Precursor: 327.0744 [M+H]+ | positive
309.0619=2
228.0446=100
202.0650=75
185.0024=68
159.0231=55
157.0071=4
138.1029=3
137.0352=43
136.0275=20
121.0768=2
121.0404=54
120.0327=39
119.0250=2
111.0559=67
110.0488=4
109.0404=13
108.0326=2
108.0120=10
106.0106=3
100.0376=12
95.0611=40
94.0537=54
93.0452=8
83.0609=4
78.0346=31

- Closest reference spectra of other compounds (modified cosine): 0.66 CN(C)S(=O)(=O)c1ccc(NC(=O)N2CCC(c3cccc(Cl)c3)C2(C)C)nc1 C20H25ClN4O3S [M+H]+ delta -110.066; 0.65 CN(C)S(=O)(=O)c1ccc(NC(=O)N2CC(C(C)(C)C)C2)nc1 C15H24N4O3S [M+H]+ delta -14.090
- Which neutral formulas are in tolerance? C15H19ClN2S2 (-2.1 ppm), C10H13F3N4O3S (+3.3 ppm), C12H11F5N2O3 (-5.7 ppm); 90 CHNOPSFCl formulas within 10 ppm
- Elemental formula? C10H13F3N4O3S
- Annotate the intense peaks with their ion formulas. 228.0446 C8H10N3O3S+, 202.0650 C7H12N3O2S+, 185.0024 C6H5N2O3S+
- Count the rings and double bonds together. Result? 5
- Predicted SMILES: CN(C)S(=O)(=O)c1ccc(NC(=O)NCC(F)(F)F)nc1
- Instrument: Bruker timsTOF Pro 2
- Collision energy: 40 eV
